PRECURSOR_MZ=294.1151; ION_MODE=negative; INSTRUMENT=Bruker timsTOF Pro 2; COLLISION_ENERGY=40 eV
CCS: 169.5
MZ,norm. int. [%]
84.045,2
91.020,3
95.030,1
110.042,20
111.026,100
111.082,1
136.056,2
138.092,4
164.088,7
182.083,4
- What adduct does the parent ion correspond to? [M-H]-
- What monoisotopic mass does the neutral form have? 295.1220
- Which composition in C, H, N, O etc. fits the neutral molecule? C15H18FNO4
- Label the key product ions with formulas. 182.083 C9H12NO3-, 164.088 C10H11FN-, 138.092 C8H12NO-, 111.026 C6H4FO-
- Fragment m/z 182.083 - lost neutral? C6H5FO
- Note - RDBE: 7
- Proposed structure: CC(C)(Oc1ccc(F)cc1)C(=O)NC1CC(C(=O)O)C1
